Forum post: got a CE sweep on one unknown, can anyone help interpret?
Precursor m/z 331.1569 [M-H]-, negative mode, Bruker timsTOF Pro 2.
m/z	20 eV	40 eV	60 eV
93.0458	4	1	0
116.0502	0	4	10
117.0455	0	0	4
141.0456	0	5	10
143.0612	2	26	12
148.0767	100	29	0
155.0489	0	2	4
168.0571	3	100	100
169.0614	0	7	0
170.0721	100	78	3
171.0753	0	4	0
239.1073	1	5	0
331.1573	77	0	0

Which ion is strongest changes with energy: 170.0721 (C10H8N3-) at the low end, 168.0571 (C10H6N3-) at the high end.
Fragments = 170.0721 C10H8N3-; 168.0571 C10H6N3-; 148.0767 C9H10NO-; 143.0612 C9H7N2-; 141.0456 C9H5N2-; 116.0502 C8H6N-
Formula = C20H20N4O
Smiles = c1nc2c([nH]1)C(c1cccnc1)N(C(=O)c1cc(C)cc(C)c1)CC2
